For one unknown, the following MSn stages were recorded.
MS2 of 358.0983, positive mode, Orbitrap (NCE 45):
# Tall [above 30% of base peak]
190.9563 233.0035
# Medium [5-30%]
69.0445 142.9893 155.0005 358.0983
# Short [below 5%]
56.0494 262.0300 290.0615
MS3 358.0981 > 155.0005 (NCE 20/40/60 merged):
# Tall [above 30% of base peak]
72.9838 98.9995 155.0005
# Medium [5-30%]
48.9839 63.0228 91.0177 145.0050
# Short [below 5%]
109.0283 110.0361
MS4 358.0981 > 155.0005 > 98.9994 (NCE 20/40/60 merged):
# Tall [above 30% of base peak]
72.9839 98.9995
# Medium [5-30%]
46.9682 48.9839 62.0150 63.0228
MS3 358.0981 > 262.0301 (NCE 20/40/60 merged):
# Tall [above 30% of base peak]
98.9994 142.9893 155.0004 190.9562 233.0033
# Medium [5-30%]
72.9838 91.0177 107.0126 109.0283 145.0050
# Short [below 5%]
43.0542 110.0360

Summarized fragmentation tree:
C15H21ClN3O3S+ -(C5H8N2)-> C10H13ClNO3S+
Adduct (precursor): [M+H]+. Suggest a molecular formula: C15H20ClN3O3S. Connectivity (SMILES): C(CNS(=O)(=O)c1ccc(Cl)c(OCCC)c1)Cn1ccnc1.
